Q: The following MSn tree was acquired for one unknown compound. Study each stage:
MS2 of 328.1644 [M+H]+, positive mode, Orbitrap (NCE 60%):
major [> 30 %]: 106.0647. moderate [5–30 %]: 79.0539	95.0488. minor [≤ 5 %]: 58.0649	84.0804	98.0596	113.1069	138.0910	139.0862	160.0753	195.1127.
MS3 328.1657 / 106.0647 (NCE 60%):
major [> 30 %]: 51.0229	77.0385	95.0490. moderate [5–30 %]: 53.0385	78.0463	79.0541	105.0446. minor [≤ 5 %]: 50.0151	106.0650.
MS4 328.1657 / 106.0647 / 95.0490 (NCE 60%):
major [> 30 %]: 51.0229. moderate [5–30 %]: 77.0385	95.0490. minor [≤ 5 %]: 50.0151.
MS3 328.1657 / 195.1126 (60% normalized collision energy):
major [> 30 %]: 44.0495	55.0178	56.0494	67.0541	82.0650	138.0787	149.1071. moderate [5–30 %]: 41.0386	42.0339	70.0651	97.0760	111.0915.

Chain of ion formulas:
C18H22N3O3+, minus C11H14N2O3 gives C7H8N+
C18H22N3O3+, minus C8H7NO gives C10H15N2O2+
- Give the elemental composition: C18H21N3O3
- 2D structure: O=C(C1CC(=O)N(c2ccccc2)C1)N1CCN(C2CC2)C(=O)C1
